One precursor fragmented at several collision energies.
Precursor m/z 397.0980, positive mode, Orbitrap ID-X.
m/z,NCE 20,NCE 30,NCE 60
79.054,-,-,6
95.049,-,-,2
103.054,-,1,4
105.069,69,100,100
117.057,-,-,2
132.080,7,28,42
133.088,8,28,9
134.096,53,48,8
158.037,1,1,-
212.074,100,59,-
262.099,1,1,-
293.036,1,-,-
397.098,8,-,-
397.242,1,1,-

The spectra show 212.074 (C10H14NO2S+) as the strongest signal at low energy, with 105.069 (C8H9+) taking its place at high energy.
Question: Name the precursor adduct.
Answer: [M+H]+
Question: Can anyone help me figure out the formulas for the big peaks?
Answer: 212.074 C10H14NO2S+, 134.096 C9H12N+, 133.088 C9H11N+, 132.080 C9H10N+, 105.069 C8H9+
Question: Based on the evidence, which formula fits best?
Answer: C18H21ClN2O4S
Question: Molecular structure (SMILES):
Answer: COc1ccc(NC(=O)CN(CCc2ccccc2)S(C)(=O)=O)cc1Cl
Question: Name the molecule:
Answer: N-(3-chloro-4-methoxyphenyl)-2-[(methylsulfonyl)(2-phenylethyl)amino]acetamide
